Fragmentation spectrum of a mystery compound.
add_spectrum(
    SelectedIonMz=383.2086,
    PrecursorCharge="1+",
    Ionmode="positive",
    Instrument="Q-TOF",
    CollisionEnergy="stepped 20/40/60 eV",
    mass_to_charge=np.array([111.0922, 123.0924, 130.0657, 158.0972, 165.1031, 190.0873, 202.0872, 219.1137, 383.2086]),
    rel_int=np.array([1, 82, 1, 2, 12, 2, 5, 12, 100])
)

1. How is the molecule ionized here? [M+H]+
2. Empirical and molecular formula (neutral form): C21H26N4O3
3. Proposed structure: Cc1nn(C)c(C)c1CCC(=O)N1CCc2c(cccc2N2CCOC2=O)C1
